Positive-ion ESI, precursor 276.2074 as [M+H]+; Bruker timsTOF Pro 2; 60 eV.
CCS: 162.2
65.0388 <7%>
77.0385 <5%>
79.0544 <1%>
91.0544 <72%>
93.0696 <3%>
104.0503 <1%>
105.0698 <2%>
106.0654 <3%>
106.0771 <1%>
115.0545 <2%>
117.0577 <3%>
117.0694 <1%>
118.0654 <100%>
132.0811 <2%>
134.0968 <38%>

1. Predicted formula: C16H25N3O
2. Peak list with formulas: 134.0968 C9H12N+; 118.0654 C8H8N+; 91.0544 C7H7+
3. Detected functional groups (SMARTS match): amide, secondary amine, aniline nitrogen, benzene ring
4. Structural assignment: C1CCCCC1(NCc1ccccc1N(C)C)C(N)=O
5. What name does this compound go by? 1-({[2-(dimethylamino)phenyl]methyl}amino)cyclohexane-1-carboxamide
